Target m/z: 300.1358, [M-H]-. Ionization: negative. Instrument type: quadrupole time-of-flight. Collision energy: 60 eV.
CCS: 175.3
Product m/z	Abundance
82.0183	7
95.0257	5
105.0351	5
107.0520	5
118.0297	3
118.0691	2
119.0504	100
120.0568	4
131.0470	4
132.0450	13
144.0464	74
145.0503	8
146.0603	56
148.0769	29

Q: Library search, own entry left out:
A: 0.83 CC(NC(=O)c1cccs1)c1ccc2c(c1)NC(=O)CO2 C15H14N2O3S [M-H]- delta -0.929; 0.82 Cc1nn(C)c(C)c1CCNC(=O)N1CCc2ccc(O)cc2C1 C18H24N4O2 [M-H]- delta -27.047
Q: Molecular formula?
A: C16H19N3O3
Q: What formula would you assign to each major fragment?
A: 148.0769 C9H10NO-; 146.0603 C9H8NO-; 144.0464 C9H6NO-; 132.0450 C8H6NO-; 119.0504 C8H7O-; 105.0351 C7H5O-; 95.0257 C4H3N2O-; 82.0183 C3H2N2O-
Q: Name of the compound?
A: 1-(7-hydroxy-1,2,3,4-tetrahydroisoquinolin-2-yl)-4-(3-methyl-1,2,4-oxadiazol-5-yl)butan-1-one
Q: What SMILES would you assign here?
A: n1oc(CCCC(=O)N2CCc3ccc(O)cc3C2)nc1C
